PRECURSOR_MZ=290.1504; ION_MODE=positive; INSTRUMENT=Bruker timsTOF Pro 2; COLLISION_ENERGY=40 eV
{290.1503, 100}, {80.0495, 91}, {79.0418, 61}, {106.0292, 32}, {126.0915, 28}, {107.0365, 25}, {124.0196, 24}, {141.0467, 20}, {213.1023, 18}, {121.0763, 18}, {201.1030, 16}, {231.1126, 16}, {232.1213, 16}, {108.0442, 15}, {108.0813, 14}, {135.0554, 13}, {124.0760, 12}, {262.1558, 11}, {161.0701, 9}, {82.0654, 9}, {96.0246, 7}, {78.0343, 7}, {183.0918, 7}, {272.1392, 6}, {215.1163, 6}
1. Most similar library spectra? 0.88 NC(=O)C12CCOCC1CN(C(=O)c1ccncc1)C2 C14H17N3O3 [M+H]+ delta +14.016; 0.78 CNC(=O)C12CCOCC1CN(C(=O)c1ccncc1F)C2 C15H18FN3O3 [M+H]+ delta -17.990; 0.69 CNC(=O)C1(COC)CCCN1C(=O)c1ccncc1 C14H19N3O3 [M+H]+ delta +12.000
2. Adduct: [M+H]+
3. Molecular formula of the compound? C15H19N3O3
4. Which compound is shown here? (3aR,7aR)-N-methyl-2-(pyridine-4-carbonyl)-octahydropyrano[3,4-c]pyrrole-7a-carboxamide
5. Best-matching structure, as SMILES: CNC(=O)C12CCOCC1CN(C(=O)c1ccncc1)C2
